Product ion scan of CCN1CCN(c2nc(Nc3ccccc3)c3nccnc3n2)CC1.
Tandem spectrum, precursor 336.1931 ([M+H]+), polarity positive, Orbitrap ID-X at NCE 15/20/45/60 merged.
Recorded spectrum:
strong (>30%): 265.1193 [C14H13N6+] 336.1926 [C18H22N7+]
medium (5-30%): 223.0975 248.0928 [C14H10N5+] 291.1354 [C16H15N6+]
weak (<5%): 56.0492 [C3H6N+] 98.0960 [C6H12N+] 222.0779 [C12H8N5+]
